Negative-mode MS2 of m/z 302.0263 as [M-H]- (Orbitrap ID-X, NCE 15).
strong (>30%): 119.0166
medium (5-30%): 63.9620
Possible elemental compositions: C9H9N3O9 (-1.0 ppm), C12H14ClNO4S (+1.2 ppm), C8H15FNO6PS (-2.0 ppm); 31 CHNOPSFCl formulas within 5 ppm. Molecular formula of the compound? C12H14ClNO4S. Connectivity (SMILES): N(C(C(=O)O)c1ccc(Cl)cc1)S(=O)(=O)CC1CC1.
